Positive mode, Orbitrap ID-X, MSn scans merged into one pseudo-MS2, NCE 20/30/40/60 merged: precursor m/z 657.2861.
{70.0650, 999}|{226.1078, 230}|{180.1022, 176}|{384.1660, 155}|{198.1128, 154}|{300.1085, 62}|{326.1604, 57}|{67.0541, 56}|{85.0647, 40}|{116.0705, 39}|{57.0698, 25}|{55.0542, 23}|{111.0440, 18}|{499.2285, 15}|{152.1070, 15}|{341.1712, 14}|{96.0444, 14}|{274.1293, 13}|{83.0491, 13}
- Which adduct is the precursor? [M+H]+
- Elemental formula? C30H44N2O14
- Formula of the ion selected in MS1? C30H45N2O14+
- Which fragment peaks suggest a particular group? 70.0650 = pyrrolinium (proline/pyrrolidine immonium); 57.0698 = butyl cation
- How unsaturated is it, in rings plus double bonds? 10
- Compound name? amyloid P-IN-1
- Structure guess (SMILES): O=C(OCOC(=O)C1CCCN1C(=O)CCCCC(=O)N1CCCC1C(=O)OCOC(=O)OC1CCOCC1)OC1CCOCC1
